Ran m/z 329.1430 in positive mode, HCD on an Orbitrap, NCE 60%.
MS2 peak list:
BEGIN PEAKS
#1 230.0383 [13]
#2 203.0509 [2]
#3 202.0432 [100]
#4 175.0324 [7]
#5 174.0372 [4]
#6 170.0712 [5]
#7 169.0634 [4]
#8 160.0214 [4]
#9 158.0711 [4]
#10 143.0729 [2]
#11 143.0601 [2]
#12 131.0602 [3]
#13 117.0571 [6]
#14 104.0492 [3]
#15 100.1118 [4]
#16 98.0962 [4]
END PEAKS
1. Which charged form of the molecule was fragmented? [M+H]+
2. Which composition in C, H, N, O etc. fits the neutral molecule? C17H20N4OS
3. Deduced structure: CC1CCN(C(=O)CSc2ccc(-c3cccnc3)nn2)CC1
